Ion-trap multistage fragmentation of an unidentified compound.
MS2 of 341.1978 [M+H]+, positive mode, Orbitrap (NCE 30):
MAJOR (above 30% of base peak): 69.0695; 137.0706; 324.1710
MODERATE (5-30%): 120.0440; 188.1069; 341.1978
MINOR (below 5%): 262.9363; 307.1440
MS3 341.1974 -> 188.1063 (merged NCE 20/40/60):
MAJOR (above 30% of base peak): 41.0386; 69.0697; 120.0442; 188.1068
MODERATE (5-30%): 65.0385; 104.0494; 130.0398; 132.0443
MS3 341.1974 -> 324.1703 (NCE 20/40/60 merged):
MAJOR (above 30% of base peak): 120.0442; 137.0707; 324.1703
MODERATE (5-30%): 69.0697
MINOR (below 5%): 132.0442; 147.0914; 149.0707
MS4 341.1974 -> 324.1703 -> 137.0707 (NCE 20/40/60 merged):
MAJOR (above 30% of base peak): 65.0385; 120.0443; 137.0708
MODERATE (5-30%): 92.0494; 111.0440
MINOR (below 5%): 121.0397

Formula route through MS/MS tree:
C19H25N4O2+ -(C7H11N3O)-> C12H14NO+
C19H25N4O2+ -(H3N)-> C19H22N3O2+ -(C12H13NO)-> C7H9N2O+
- Molecular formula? C19H24N4O2
- Deduced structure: N=C(N)c1ccc(OCCCCCOc2ccc(C(=N)N)cc2)cc1
- Substance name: pentamidine
